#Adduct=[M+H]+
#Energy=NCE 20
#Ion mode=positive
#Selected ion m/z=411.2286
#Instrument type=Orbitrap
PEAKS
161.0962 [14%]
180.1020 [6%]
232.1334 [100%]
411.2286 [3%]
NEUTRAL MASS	410.2206
FORMULA	C24H30N2O4
FRAGMENTS	232.1334 C14H18NO2+, 180.1020 C10H14NO2+, 161.0962 C11H13O+
SMILES	O=C(CCNC(=O)c1ccc(C(C)(C)C)cc1)NC(Cc1ccccc1)C(=O)OC
